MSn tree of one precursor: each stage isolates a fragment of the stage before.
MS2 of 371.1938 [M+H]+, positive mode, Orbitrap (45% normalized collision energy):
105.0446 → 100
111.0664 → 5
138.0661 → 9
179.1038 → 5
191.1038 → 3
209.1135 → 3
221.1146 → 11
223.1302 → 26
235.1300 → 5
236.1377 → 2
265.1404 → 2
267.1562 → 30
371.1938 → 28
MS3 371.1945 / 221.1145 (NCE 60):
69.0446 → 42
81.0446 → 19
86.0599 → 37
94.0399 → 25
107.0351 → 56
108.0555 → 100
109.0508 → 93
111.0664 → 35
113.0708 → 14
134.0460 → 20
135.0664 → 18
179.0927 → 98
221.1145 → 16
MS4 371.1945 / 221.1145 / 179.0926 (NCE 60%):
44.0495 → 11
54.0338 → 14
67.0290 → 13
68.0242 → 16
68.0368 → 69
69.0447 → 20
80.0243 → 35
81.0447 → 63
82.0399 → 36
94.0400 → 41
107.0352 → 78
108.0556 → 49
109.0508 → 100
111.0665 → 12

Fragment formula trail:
C17H23N8O2+, minus C8H10N2O gives C9H13N6O+, minus CH2N2 gives C8H11N4O+
1. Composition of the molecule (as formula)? C17H22N8O2
2. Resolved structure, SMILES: C(=NNc1nc(N2CCOCC2)nc(N2CCOCC2)n1)c1ccccn1
